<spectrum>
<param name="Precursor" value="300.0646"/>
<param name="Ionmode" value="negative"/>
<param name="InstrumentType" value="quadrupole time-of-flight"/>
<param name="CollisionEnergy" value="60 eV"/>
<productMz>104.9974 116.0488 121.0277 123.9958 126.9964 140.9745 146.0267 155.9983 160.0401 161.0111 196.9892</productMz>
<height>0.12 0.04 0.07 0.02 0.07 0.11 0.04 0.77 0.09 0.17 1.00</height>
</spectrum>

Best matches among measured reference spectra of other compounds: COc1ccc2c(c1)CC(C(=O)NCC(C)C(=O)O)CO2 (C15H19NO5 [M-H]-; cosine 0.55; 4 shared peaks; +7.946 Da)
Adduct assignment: [M-H]-
What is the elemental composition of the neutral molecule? C13H16ClNO5
Q: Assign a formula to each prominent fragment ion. 196.9892 C8H4ClNO3-, 161.0111 C8H3NO3-, 160.0401 C9H6NO2-, 155.9983 C7H5ClO2-, 126.9964 C6H4ClO-
Which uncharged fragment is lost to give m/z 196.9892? C5H11O2
Structural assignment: C(CNC(=O)c1cc(Cl)c(OC)c(OC)c1)CC(=O)O
Identify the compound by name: 4-[(3-chloro-4,5-dimethoxyphenyl)formamido]butanoic acid
